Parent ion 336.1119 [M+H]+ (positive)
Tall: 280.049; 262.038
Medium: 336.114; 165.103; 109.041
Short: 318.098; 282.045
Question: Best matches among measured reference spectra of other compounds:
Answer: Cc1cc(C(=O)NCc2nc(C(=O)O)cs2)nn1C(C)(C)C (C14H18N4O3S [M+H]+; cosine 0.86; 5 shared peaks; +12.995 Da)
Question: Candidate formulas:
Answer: C16H18ClN3O3 (+2.8 ppm), C8H23Cl2N7OS (-4.7 ppm), C12H22ClF3NO2P (+5.2 ppm); 74 CHNOPSFCl formulas within 10 ppm
Question: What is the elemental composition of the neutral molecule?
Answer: C16H18ClN3O3
Question: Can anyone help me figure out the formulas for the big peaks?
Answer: 280.049 C12H11ClN3O3+; 262.038 C12H9ClN3O2+; 165.103 C9H13N2O+
Question: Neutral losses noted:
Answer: C4H8 (butene) to 280.049
Question: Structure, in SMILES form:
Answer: Cc1c(C(=O)Nc2ccc(Cl)c(C(=O)O)c2)cnn1C(C)(C)C
Question: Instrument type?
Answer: Bruker timsTOF Pro 2
Question: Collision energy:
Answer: 20 eV
Question: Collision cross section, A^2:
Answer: 265.1
